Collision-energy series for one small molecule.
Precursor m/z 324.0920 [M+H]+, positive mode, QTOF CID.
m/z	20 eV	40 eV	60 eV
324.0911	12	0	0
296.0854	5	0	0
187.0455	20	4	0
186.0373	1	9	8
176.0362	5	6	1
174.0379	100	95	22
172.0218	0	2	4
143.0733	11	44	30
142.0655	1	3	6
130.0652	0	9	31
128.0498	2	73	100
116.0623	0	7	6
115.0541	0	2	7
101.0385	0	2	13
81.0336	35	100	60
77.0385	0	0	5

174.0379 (C10H8NS+) rules the low-energy spectrum, and 128.0498 (C9H6N+) rules the high-energy one.
formula: C16H13N5OS
smiles: c1coc(Cn2nnnc2SCc2ccc3ccccc3n2)c1
